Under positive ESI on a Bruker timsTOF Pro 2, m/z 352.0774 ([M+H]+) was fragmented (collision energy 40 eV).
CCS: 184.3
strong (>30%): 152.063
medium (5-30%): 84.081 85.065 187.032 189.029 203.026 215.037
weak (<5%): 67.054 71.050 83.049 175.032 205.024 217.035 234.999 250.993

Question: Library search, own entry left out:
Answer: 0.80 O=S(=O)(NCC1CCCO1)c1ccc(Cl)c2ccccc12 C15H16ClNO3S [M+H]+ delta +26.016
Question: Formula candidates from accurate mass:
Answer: C17H18ClNO3S (+1.5 ppm), C14H19ClFNO4S (-1.7 ppm), C15H17ClF3NOS (+8.5 ppm), C19H6FN7 (+9.3 ppm); 111 CHNOPSFCl formulas within 10 ppm
Question: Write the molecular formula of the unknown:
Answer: C17H18ClNO3S
Question: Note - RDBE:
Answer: 9
Question: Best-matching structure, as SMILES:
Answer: O=S(=O)(NCC1CCCO1)c1ccc(-c2ccc(Cl)cc2)cc1
